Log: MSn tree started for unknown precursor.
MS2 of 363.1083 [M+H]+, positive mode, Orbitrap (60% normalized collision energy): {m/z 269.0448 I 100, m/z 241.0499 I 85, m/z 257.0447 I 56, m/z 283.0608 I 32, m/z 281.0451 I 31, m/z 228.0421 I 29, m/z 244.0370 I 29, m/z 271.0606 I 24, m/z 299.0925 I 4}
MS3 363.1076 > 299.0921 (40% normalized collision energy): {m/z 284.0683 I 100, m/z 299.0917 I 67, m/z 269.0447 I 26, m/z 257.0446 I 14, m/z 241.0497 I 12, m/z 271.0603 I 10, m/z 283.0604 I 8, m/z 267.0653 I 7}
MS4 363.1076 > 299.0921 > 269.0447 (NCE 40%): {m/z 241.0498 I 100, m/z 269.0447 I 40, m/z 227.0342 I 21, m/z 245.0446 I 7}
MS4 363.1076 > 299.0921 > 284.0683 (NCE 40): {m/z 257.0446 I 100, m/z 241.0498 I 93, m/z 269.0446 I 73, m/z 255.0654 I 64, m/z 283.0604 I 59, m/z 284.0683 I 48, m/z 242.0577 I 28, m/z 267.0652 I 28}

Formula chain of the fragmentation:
C18H19O8+ -(CH4O3)-> C17H15O5+ -(C2H6)-> C15H9O5+
C18H19O8+ -(CH4O3)-> C17H15O5+ -(CH3)-> C16H12O5+
{"formula": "C18H18O8", "smiles": "c12c(OC)cc(O)c(C(CO)C(O)CO)c1oc1cccc(O)c1c2=O", "name": "Secosterigmatocystin", "reported_from": "Bipolaris sorokiniana, Aspergillus nidulans"}
